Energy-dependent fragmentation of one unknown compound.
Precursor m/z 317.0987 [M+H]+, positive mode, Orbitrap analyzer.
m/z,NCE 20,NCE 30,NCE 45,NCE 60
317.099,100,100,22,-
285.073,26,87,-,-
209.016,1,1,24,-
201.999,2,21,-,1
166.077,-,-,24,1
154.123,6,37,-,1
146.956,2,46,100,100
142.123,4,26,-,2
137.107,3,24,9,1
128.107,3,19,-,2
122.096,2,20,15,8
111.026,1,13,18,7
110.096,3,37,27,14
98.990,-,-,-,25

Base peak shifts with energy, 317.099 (C13H21N2O3S2+) first, then 146.956 (C4H3O2S2+) at the top of the ramp.
Peak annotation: 285.073 C12H17N2O2S2+, 201.999 C7H8NO2S2+, 154.123 C9H16NO+, 146.956 C4H3O2S2+, 142.123 C8H16NO+, 137.107 C8H13N2+, 128.107 C7H14NO+, 122.096 C8H12N+
What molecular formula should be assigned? C13H20N2O3S2
Assigned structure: C1CN(C2CN(S(=O)(=O)c3cccs3)C2)CCC1OC
